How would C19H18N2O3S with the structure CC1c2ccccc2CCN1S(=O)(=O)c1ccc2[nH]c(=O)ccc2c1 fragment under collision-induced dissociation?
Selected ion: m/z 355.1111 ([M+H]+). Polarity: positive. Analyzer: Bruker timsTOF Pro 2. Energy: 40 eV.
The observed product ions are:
Medium (5-30%): 129.070; 132.082; 144.045; 237.033
Strong (>30%): 128.050; 145.053; 146.097; 162.056
Ion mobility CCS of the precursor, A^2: 183.7
